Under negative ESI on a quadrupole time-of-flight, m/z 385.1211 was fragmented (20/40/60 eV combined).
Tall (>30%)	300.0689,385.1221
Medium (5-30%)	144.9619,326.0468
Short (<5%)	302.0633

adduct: [M-H]-
candidate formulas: C17H24Cl2N4O2 (+1.9 ppm), C16H23F4O4P (+3.5 ppm), C20H22ClF3O2 (+6.0 ppm); 142 CHNOPSFCl formulas within 10 ppm
formula: C17H24Cl2N4O2
fragments: 326.0468 C14H14Cl2N3O2-, 300.0689 C13H16Cl2N3O-, 144.9619 C6H3Cl2-
smiles: CC(C)NC(=O)NCCN1CCC(NC(=O)c2cc(Cl)cc(Cl)c2)C1
